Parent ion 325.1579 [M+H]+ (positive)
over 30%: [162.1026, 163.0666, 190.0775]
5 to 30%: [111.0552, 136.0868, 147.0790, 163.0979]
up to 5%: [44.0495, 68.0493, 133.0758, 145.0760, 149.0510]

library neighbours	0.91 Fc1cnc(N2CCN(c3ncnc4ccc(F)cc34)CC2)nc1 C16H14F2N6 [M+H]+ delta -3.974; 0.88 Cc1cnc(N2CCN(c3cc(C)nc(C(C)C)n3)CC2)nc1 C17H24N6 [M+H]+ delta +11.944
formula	C17H17FN6
fragments	190.0775 C10H9FN3+; 163.0979 C8H11N4+; 162.1026 C9H12N3+; 136.0868 C7H10N3+; 68.0493 C4H6N+
smiles	Cc1ccnc(N2CCN(c3ncnc4cc(F)ccc34)CC2)n1
name	7-fluoro-4-[4-(4-methylpyrimidin-2-yl)piperazin-1-yl]quinazoline
instrument	Orbitrap ID-X
collision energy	NCE 60%
